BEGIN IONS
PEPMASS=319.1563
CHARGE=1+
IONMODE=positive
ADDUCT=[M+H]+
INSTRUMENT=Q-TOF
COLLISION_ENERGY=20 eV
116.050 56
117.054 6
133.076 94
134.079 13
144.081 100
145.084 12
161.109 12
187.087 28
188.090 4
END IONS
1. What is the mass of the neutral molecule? 318.1481
2. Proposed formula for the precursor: C19H19N4O+
3. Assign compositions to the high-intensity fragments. 144.081 C10H10N+, 133.076 C8H9N2+, 116.050 C8H6N+
4. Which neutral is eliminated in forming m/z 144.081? C9H9N3O
5. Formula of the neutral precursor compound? C19H18N4O
6. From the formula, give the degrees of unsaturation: 13
7. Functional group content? nitrile, urea, benzene ring, indole
8. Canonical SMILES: N#Cc1ccc(CNC(=O)NCCc2cccc3[nH]ccc23)cc1
9. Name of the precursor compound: 1-[(4-cyanophenyl)methyl]-3-[2-(1H-indol-4-yl)ethyl]urea
